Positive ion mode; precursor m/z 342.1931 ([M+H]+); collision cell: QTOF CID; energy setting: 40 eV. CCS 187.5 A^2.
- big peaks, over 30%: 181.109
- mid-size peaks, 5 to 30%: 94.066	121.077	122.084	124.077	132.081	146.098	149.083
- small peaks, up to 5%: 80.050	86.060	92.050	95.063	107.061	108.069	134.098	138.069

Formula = C18H23N5O2
Groups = amide; methoxy; tertiary amine; benzene ring; pyrrolidine
Smiles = COC1CN(CC(=O)N2CCc3ccccc3C2)CC1c1c[nH]nn1
